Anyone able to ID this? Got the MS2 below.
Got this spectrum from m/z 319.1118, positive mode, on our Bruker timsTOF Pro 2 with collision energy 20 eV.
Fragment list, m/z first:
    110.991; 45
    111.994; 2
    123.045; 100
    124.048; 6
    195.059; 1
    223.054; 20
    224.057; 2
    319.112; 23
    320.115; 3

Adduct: [M+H]+
Neutral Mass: 318.1038
Precursor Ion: C16H19N2O3S+
Fragments: 223.054 C10H11N2O2S+; 123.045 C7H7O2+; 110.991 C5H3OS+
Formula: C16H18N2O3S
Rdbe: 9
Groups: amide; piperazine; furan; thiophene
Smiles: Cc1cc(C)c(C(=O)N2CCN(C(=O)c3ccsc3)CC2)o1
